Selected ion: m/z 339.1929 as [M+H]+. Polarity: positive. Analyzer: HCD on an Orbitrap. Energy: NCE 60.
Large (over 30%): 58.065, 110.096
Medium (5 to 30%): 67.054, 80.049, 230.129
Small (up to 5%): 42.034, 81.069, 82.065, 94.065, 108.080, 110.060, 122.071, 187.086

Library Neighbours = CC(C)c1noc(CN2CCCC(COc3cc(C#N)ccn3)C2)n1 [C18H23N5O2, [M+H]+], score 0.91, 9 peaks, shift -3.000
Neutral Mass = 338.1855
Formula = C18H22N6O
Fragments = 230.129 C13H16N3O+; 187.086 C11H11N2O+; 110.096 C7H12N+; 94.065 C6H8N+; 80.049 C5H6N+; 67.054 C5H7+; 58.065 C3H8N+; 42.034 C2H4N+
Smiles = N#Cc1ccnc(OCC2CCCN(Cc3nnc4n3CCC4)C2)c1
